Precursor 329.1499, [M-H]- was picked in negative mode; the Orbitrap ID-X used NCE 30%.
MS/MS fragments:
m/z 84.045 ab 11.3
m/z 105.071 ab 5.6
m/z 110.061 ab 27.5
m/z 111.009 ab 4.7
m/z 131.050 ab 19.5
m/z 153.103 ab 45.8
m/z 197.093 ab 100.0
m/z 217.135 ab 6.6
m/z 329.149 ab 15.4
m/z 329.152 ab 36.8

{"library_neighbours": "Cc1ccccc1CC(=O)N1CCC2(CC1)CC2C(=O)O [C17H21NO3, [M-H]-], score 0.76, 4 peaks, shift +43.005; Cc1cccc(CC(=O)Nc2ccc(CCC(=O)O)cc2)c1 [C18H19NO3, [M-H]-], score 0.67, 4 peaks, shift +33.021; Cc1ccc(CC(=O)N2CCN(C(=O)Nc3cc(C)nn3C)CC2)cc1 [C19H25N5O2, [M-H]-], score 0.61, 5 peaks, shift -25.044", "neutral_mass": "330.1580", "candidate_formulas": "C16H24F2N2OS (-1.7 ppm), C18H22N2O4 (-2.4 ppm), C8H24Cl2N10 (+2.8 ppm), C9H21F3N8S (+3.0 ppm), C10H24ClFN6O3 (-3.2 ppm); 22 CHNOPSFCl formulas within 5 ppm", "formula": "C18H22N2O4", "fragments": "197.093 C9H13N2O3-; 153.103 C8H13N2O-; 131.050 C9H7O-; 110.061 C6H8NO-; 84.045 C4H6NO-", "smiles": "Cc1ccc(CC(=O)N2CCN(C(=O)C3CC3C(=O)O)CC2)cc1"}
